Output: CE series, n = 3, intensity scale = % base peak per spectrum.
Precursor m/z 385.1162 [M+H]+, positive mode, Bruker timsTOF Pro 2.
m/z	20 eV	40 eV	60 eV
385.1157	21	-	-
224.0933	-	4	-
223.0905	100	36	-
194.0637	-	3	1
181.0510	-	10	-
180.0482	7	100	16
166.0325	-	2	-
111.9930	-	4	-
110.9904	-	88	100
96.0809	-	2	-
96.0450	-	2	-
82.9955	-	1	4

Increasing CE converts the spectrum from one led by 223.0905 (C11H15N2OS+) to one led by 110.9904 (C5H3OS+).
1. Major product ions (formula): 223.0905 C11H15N2OS+, 180.0482 C9H10NOS+, 110.9904 C5H3OS+
2. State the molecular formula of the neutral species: C19H20N4OS2
3. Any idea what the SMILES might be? O=C(NC1CCN(Cc2nnc(-c3ccccc3)s2)CC1)c1ccsc1
4. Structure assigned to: N-{1-[(5-phenyl-1,3,4-thiadiazol-2-yl)methyl]piperidin-4-yl}thiophene-3-carboxamide
